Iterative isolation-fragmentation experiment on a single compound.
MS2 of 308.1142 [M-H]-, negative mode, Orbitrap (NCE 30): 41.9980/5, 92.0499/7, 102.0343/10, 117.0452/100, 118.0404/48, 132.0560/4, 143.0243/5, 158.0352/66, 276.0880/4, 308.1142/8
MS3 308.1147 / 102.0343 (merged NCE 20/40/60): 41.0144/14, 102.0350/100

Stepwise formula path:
C16H14N5O2-, minus C9H10N4O2 gives C7H4N-
Q: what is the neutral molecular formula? C16H15N5O2. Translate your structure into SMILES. COc1ccccc1C=NNC(=O)Cn1nc2ccccc2n1. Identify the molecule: 2-(2H-benzotriazol-2-yl)-N'-[(E)-(2-methoxyphenyl)methylidene]acetohydrazide.
